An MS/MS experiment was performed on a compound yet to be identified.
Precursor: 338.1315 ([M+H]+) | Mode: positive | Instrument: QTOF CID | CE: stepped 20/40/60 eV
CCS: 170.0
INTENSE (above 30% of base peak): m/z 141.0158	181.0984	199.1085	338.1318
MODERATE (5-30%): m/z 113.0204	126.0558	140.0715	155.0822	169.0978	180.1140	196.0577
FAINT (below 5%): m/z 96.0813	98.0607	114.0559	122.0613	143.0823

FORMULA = C16H17F2N3O3
SMILES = c1cc(F)cc(F)c1C(=O)N1CC(N2CC(C(=O)NC)CC2=O)C1
NAME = 1-[1-(2,4-difluorobenzoyl)azetidin-3-yl]-N-methyl-5-oxopyrrolidine-3-carboxamide
